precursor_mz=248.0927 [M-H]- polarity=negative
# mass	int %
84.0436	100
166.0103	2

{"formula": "C13H15NO4", "rdbe": "7", "smiles": "c1cc(NC(=O)C2CCOC2)cc(C(=O)O)c1C", "name": "2-methyl-5-(oxolane-3-amido)benzoic acid", "instrument": "Bruker timsTOF Pro 2", "collision_energy": "60 eV", "ccs": "178.6"}
